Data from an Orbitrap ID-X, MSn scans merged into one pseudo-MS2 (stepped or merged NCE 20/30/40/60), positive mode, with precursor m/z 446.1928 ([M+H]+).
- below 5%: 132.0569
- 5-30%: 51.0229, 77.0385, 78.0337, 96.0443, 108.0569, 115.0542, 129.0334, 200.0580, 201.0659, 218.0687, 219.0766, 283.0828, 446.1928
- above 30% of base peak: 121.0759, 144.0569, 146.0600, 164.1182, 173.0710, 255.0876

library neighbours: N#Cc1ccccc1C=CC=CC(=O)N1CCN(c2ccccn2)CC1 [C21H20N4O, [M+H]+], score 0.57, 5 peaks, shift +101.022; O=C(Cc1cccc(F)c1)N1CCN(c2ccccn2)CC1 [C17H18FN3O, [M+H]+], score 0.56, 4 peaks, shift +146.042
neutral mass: 445.1862
formula: C23H23N7O3
precursor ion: C23H24N7O3+
fragments: 283.0828 C14H11N4O3+; 255.0876 C13H11N4O2+; 173.0710 C10H9N2O+; 164.1182 C9H14N3+; 121.0759 C7H9N2+; 108.0569 C7H8O+; 96.0443 C5H6NO+; 78.0337 C5H4N+
rdbe: 16
smiles: COc1ccc(-c2cc3c(=O)n(CC(=O)N4CCN(c5ccccn5)CC4)ncn3n2)cc1
